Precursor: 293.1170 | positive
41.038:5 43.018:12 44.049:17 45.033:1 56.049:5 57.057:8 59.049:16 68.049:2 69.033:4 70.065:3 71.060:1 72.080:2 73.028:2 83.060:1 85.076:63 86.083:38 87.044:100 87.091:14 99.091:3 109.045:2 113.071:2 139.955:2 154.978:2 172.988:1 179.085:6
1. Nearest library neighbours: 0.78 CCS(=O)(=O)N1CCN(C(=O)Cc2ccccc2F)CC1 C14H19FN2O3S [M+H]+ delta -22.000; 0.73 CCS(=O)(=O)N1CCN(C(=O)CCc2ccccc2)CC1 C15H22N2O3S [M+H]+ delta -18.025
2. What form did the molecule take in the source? [M+H]+
3. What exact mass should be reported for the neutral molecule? 292.1093
4. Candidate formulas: C11H20N2O5S (+1.5 ppm), C13H17N4O2P (+2.8 ppm), C14H25ClS2 (+3.8 ppm), C12H13FN6O2 (+4.5 ppm); 19 CHNOPSFCl formulas within 5 ppm
5. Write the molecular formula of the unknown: C11H20N2O5S
6. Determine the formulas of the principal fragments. 87.044 C4H7O2+; 86.083 C4H10N2+; 85.076 C4H9N2+; 59.049 C3H7O+; 44.049 C2H6N+
7. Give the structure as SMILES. CCS(=O)(=O)N1CCN(C(=O)C2COCCO2)CC1
8. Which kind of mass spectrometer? Orbitrap ID-X
9. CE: NCE 60
